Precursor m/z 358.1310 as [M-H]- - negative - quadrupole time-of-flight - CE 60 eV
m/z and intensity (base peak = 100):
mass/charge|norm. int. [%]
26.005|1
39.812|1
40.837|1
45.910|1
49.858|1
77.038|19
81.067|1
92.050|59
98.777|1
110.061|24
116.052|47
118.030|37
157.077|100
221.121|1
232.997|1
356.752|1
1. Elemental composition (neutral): C19H21NO6
2. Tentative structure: Cc1oc(CNC(=O)CCc2ccc3c(c2)OCCCO3)cc1C(=O)O
